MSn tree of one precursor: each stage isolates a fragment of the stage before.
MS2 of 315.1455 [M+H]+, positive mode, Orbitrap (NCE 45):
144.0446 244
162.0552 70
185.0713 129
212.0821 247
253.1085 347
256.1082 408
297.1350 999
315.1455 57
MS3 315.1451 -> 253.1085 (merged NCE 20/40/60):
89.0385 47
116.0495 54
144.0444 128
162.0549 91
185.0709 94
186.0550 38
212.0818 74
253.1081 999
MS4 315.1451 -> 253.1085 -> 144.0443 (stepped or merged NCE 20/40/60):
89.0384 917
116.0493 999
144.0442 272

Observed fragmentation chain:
C16H19N4O3+ -(C2H6O2)-> C14H13N4O+
Formula	C16H18N4O3
Smiles	Cc1cc(Nc2ccccc2C(=O)O)nc(N2CCOCC2)n1
